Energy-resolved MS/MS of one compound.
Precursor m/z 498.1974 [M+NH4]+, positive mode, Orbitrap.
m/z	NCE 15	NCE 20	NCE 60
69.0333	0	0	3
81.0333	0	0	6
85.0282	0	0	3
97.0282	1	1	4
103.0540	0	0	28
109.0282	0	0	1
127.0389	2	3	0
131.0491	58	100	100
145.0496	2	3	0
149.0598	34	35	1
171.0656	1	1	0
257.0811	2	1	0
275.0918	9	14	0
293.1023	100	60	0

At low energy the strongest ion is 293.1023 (C15H17O6+), but at high energy 131.0491 (C9H7O+) outgrows it.
Q: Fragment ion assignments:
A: 293.1023 C15H17O6+, 275.0918 C15H15O5+, 149.0598 C9H9O2+, 131.0491 C9H7O+, 103.0540 C8H7+
Q: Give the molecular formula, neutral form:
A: C23H28O11
Q: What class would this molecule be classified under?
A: Fatty acyl glycosides
Q: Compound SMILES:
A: COC(=O)C1=CC(O)C(O)C(OC2OC(COC(=O)C=Cc3ccccc3)C(O)C(O)C2O)C1
